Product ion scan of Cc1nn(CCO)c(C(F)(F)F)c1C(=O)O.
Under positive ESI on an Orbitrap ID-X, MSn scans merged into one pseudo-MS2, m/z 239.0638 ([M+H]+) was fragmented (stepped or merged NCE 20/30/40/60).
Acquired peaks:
45.033;26 (C2H5O+), 51.023;27, 53.002;41, 68.013;11, 79.018;75, 153.029;26 (C6H5N2O3+), 155.025;100 (C6H4FN2O2+), 181.041;35 (C8H6FN2O2+), 195.037;32 (C6H6F3N2O2+), 195.073;13, 221.053;38 (C8H8F3N2O2+), 239.063;77 (C8H10F3N2O3+)
